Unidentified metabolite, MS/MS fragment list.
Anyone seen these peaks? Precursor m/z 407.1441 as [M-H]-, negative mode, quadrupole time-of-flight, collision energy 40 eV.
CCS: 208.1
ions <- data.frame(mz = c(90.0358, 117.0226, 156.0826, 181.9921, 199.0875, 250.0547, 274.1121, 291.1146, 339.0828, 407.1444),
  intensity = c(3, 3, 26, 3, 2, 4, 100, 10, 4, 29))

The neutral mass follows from [M-H]- as 407.1441 + 1.0073 = 408.1514 Da.
For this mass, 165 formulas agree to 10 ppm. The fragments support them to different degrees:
C16H24N8OS2 -0.2 ppm, 100%
C13H20ClF3N10 +0.2 ppm, 100%
C20H25FN2O4S -1.3 ppm, 100%
C23H24N2O3S +1.5 ppm, 100%
Candidates C23H24N2O3S and C16H24N8OS2 share identical fragment coverage; final call C23H24N2O3S (+1.5 ppm, RDBE 13).
Going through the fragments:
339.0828 C18H15N2O3S-, loss of C5H8
274.1121 C18H14N2O-, loss of C5H9O2S
250.0547 C12H12NO3S-, loss of C11H11N
181.9921 C7H4NO3S-, loss of C16H19N
156.0826 C11H10N-, loss of C12H13NO3S
117.0226 C7H3NO-, loss of C16H20NO2S
With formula C23H24N2O3S, the structure that explains the spectrum is c1c(C(=O)Nc2cccc(S(=O)(=O)C3CCCC3)c2)c(C)nc2cc(C)ccc12.
